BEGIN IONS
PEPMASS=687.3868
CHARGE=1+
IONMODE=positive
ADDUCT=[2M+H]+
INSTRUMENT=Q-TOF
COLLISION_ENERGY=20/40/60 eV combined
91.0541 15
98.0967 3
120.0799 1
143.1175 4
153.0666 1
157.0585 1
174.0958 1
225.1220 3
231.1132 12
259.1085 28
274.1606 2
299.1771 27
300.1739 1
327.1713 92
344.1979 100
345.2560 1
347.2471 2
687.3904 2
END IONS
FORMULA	C19H25N3O3
FRAGMENTS	344.1979 C19H26N3O3+; 327.1713 C19H23N2O3+; 299.1771 C18H23N2O2+; 259.1085 C14H15N2O3+; 91.0541 C7H7+
GROUPS	amide; lactam; benzene ring
SMILES	NC(=O)CN(C(=O)C1CC(=O)N(Cc2ccccc2)C1)C1CCCC1
